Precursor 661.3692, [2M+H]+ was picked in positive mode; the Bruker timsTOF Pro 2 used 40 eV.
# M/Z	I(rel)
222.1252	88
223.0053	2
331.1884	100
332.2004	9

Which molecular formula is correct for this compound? C16H22N6O2
Key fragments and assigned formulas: 331.1884 C16H23N6O2+; 222.1252 C11H16N3O2+
What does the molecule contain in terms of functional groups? amide; pyrazole
Write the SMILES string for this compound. CC1Cc2c(C(=O)NCCn3cnnc3C3CC3)n[nH]c2C(C)O1
